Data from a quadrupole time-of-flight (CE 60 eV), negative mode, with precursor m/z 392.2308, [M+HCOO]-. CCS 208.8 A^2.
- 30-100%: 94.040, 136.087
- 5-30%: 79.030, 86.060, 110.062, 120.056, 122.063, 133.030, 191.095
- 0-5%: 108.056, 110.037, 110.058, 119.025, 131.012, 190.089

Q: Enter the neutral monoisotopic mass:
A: 347.2321
Q: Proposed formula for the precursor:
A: C19H30N5O4-
Q: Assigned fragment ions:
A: 136.087 C7H10N3-, 94.040 C4H4N3-, 86.060 C4H8NO-
Q: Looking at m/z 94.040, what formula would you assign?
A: C4H4N3-
Q: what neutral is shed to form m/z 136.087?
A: C12H20N2O4
Q: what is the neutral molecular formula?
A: C18H29N5O2
Q: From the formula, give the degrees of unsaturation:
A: 7
Q: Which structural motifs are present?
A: amide, aniline nitrogen, piperidine
Q: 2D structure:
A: CC(C)Nc1nnccc1C(=O)N1CCCC(CNC(=O)C(C)C)C1
